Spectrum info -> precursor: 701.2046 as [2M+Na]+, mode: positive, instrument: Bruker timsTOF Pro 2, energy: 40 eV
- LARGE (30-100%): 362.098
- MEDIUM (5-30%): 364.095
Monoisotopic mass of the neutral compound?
339.1075
Empirical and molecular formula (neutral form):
C15H21N3O2S2
Which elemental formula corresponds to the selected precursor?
C30H42N6NaO4S4+
